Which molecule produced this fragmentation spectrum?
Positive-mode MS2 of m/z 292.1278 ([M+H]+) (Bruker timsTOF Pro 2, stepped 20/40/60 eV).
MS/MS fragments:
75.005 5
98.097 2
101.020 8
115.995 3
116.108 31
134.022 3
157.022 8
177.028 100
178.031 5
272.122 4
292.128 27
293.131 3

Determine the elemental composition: C12H16F3N3O2. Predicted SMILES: Cc1[nH]nc(C(F)(F)F)c1C(=O)N1CCCOC(C)C1.
